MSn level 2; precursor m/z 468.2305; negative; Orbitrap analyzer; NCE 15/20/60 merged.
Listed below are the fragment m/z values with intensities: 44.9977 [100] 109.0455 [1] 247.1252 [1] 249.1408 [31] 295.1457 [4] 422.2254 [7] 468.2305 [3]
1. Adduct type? [M+HCOO]-
2. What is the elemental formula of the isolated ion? C26H31FN3O4-
3. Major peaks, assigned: 422.2254 C25H29FN3O2-, 295.1457 C18H19N2O2-, 249.1408 C14H18FN2O-
4. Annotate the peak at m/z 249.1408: C14H18FN2O-
5. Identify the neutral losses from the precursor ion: CH2O2 (formic acid from the adduct) to 422.2254
6. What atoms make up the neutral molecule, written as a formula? C25H30FN3O2
7. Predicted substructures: amide; urea; benzene ring; piperidine; aryl fluoride
8. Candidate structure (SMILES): Cc1ccc(CNC(=O)C2CCN(C(=O)NC3CC(c4ccccc4)C3)CC2)cc1F
